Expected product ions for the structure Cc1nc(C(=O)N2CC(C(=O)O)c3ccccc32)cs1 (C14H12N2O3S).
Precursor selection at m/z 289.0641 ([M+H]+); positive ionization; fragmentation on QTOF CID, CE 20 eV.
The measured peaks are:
118.066,0.57 C8H8N+;126.002,1.00 C5H4NOS+;144.012,0.11;243.059,0.11 C13H11N2OS+;289.065,0.32 C14H13N2O3S+
